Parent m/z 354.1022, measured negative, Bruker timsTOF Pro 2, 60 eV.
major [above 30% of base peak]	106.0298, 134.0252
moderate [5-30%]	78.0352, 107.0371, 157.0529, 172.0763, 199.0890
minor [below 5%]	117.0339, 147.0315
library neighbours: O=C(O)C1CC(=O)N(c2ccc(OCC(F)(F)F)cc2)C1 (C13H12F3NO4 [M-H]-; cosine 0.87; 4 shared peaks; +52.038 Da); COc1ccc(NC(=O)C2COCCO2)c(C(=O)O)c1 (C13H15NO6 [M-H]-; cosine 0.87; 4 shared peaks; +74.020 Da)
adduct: [M-H]-
candidate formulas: C11H20Cl2FN7O (+1.2 ppm), C19H18ClN3O2 (+2.0 ppm), C10H22F4N3O2PS (-3.3 ppm), C13H19F2NO8 (+4.5 ppm), C11H19F2N5O4S (-8.7 ppm); 84 CHNOPSFCl formulas within 10 ppm
formula: C19H18ClN3O2
smiles: Cn1cc(CCC(=O)Nc2ccc(Oc3ccccc3Cl)cc2)cn1
